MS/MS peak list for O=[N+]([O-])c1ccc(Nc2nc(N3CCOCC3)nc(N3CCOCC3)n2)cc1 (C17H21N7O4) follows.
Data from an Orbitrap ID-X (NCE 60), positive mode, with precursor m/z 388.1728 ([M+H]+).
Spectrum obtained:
(44.0495, 7.0) C2H6N+; (69.0445, 14.0); (86.0598, 7.9) C4H8NO+; (88.0755, 6.5) C4H10NO+; (94.0397, 8.8); (113.0707, 33.4); (138.0660, 33.2); (186.0899, 17.4); (190.0609, 5.8); (215.0564, 9.0); (230.1160, 8.2); (232.0829, 18.2) C10H10N5O2+; (241.1194, 23.1) C12H13N6+; (254.1272, 18.5); (285.1460, 58.1) C14H17N6O+; (297.1459, 12.8) C15H17N6O+; (298.1537, 100.0); (342.1795, 76.8) C17H22N6O2+; (344.1464, 16.8) C15H18N7O3+; (388.1727, 7.7) C17H22N7O4+
